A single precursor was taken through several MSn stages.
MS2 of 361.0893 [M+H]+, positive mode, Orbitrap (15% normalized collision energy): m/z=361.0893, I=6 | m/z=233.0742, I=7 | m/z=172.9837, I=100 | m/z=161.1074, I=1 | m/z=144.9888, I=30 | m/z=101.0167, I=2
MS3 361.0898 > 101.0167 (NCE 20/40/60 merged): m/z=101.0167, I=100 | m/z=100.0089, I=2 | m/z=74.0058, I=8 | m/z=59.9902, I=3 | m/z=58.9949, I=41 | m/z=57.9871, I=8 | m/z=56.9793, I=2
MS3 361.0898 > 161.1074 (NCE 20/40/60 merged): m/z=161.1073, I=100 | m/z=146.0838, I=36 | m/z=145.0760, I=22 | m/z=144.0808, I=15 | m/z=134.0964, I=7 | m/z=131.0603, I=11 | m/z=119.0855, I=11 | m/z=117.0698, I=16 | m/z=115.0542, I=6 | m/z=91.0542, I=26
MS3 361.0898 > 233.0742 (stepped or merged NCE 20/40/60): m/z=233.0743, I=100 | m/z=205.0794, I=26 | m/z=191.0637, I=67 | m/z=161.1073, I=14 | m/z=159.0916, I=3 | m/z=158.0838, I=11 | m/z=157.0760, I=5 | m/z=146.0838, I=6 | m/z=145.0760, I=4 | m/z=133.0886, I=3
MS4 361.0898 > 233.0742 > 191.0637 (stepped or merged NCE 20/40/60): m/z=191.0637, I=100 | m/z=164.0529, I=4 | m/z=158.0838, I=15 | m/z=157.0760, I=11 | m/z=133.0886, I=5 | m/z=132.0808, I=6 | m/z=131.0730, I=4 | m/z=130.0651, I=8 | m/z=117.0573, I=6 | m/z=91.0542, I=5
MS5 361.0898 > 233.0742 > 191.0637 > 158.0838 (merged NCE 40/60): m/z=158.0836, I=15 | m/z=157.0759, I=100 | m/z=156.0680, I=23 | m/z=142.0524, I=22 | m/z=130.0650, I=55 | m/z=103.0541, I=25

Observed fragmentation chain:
C15H17N6OS2+ -(C12H12N4OS)-> C3H5N2S+
Question: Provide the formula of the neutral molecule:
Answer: C15H16N6OS2
Question: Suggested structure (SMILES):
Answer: Cc1cc(C)c(-n2nnnc2SCC(=O)Nc2nccs2)c(C)c1
